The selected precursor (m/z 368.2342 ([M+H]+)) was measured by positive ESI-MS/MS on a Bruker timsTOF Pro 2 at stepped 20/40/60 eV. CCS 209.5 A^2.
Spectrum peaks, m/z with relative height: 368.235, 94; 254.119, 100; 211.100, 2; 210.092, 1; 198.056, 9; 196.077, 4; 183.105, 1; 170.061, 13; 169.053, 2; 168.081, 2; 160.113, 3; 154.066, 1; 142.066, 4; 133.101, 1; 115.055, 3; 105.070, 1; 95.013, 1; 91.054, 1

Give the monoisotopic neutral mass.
367.2260
Any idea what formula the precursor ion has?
C22H30N3O2+
Which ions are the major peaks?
254.119 C16H16NO2+; 198.056 C12H8NO2+; 170.061 C11H8NO+; 142.066 C10H8N+
Which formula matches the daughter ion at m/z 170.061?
C11H8NO+
Neutral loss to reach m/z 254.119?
C6H14N2
State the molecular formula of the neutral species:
C22H29N3O2
From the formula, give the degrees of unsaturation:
10
Which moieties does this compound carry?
amide, secondary amine, benzene ring, pyridine, pyrrolidine
Molecular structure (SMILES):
CNCC1CCN(C(=O)c2ccc(Oc3ccc(C(C)(C)C)cc3)nc2)C1
Proper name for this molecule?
({1-[6-(4-tert-butylphenoxy)pyridine-3-carbonyl]pyrrolidin-3-yl}methyl)(methyl)amine
